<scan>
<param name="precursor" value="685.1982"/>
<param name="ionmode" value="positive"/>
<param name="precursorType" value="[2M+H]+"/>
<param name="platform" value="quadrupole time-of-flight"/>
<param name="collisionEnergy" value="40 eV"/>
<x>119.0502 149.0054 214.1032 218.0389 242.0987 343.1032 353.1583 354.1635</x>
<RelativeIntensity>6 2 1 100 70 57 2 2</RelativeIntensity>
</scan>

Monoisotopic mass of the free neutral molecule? 342.0951. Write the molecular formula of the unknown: C17H15FN4OS. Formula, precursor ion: C34H31F2N8O2S2+. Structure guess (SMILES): Cc1ccc(NC(=O)c2ccc(CSc3nnc[nH]3)cc2)c(F)c1.
